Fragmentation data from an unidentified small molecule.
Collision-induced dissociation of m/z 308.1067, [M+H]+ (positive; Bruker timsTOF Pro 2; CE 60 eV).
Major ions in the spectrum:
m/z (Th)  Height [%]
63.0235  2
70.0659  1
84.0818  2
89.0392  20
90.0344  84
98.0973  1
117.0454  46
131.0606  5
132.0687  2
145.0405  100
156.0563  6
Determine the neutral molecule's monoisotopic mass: 307.0991
Determine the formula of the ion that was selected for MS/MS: C14H18N3O3S+
Can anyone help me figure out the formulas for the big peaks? 156.0563 C9H6N3+, 145.0405 C8H5N2O+, 117.0454 C7H5N2+
Give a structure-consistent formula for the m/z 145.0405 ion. C8H5N2O+
Precursor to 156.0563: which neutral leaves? C5H12O3S
Give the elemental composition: C14H17N3O3S
Unsaturation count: 8
Functional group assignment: amide; sulfone; benzene ring; pyrazole
What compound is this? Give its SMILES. CC1(C)CN(C(=O)c2n[nH]c3ccccc23)CCS1(=O)=O
